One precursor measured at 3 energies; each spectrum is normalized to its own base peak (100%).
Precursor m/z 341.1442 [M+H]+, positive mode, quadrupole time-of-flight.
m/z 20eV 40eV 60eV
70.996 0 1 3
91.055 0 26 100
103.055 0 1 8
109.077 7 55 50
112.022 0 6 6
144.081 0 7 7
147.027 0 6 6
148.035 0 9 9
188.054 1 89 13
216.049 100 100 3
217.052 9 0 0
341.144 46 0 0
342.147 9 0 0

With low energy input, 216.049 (C12H10NOS+) is the prominent product ion; with high energy input, 91.055 (C7H7+) is.
Q: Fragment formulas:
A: 216.049 C12H10NOS+; 188.054 C11H10NS+; 109.077 C6H9N2+; 91.055 C7H7+
Q: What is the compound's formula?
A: C18H20N4OS
Q: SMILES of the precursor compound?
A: Cc1nc(Cc2ccccc2)sc1C(=O)NCCc1ccnn1C
